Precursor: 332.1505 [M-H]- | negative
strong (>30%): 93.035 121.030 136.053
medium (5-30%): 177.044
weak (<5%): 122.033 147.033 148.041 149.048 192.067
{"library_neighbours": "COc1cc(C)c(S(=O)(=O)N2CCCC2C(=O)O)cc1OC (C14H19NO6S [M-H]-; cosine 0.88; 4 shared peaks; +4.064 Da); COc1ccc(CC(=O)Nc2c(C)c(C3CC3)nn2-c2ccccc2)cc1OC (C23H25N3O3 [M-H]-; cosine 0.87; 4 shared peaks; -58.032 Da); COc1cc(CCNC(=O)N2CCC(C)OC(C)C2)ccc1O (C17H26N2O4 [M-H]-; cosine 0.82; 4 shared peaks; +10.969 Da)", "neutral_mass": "333.1576", "formula": "C18H23NO5", "groups": "carboxylic acid, amide, methoxy, benzene ring, pyrrolidine", "smiles": "COc1cc(C)c(C(=O)N2CC3CCCC3(C(=O)O)C2)cc1OC", "instrument": "Bruker timsTOF Pro 2", "collision_energy": "60 eV", "ccs": "193.9"}
